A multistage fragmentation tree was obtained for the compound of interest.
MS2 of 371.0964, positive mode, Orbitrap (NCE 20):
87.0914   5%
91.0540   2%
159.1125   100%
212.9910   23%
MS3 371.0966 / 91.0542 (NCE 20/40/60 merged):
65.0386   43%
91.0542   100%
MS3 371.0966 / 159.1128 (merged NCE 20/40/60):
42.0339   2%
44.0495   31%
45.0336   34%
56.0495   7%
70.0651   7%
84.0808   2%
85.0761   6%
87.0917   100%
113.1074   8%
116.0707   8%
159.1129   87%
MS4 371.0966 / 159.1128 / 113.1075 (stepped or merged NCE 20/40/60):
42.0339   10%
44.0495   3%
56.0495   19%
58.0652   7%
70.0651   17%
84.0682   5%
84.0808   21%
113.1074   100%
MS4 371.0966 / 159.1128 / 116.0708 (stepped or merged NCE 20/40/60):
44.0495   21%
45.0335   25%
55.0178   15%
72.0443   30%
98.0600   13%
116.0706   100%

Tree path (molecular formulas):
C16H24BrN2O3+, minus C9H9BrO gives C7H15N2O2+, minus CH2O2 gives C6H13N2+
C16H24BrN2O3+, minus C9H9BrO gives C7H15N2O2+, minus C2H5N gives C5H10NO2+
1. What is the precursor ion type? [M+H]+
2. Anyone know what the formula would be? C16H23BrN2O3
3. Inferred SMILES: CC(O)C(=O)N1CCN(C(C)(CO)c2ccc(Br)cc2)CC1
